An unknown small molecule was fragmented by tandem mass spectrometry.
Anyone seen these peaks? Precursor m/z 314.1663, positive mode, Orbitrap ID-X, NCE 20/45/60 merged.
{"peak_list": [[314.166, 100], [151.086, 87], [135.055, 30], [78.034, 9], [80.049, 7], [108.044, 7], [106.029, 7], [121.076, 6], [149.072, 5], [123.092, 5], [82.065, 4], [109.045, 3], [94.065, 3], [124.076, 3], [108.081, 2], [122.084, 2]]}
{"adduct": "[M+H]+", "formula": "C18H20FN3O", "groups": "amide, benzene ring, pyridine, pyrrolidine, aryl fluoride", "smiles": "CN(C)c1ccc(C(=O)N2CCC(c3ccccc3F)C2)cn1"}
